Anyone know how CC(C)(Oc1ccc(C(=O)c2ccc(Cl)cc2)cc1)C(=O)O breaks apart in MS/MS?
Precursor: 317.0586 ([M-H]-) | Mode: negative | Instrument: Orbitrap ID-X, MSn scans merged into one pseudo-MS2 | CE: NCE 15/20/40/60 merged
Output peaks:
tall: 231.0209 [C13H8ClO2-]
medium: 91.0186 [C6H3O-] 92.0265 [C6H4O-] 167.0496 [C12H7O-] 195.0444 [C13H7O2-]
short: 41.0030 [C2HO-] 120.0214 [C7H4O2-] 203.0262 [C12H8ClO-]
